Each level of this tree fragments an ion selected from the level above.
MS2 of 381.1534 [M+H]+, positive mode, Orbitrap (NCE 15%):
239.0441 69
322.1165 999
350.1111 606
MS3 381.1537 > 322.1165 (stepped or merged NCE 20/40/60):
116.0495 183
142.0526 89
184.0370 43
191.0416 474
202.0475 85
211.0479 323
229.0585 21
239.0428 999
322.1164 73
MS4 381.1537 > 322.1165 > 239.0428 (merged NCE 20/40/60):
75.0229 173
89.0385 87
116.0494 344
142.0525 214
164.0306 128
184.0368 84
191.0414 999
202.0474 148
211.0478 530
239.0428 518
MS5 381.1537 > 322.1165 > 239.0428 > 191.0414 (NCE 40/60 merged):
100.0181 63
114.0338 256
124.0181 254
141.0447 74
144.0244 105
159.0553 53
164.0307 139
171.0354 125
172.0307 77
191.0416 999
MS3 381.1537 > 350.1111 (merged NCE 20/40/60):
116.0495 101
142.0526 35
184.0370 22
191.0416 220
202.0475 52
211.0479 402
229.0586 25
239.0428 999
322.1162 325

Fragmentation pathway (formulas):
C18H20F3N4O2+ -(C2H5NO)-> C16H15F3N3O+ -(C5H9N)-> C11H6F3N2O+ -(CHFO)-> C10H5F2N2+
C18H20F3N4O2+ -(CH5N)-> C17H15F3N3O2+
Which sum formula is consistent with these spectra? C18H19F3N4O2
Please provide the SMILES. CNC(=O)C1(NC(=O)c2cccc(-n3nccc3C(F)(F)F)c2)CCCC1
